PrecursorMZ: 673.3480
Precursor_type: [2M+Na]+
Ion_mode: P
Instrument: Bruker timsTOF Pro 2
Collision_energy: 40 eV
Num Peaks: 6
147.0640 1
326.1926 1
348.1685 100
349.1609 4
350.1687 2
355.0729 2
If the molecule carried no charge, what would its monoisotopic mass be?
325.1790
MolecularFormula:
C19H23N3O2
Assign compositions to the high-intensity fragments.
348.1685 C19H23N3NaO2+
Equivalents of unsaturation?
10
